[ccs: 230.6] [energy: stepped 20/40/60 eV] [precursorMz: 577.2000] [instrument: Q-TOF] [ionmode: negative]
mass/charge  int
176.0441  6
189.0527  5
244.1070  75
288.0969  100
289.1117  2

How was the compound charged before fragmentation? [2M-H]-. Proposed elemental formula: C12H14F3N3O2. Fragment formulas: 288.0969 C12H13F3N3O2-; 244.1070 C11H13F3N3-; 176.0441 C6H5F3N3-. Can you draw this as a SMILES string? n1c(N2CCCC(C(=O)O)C2)cc(C(F)(F)F)nc1C.
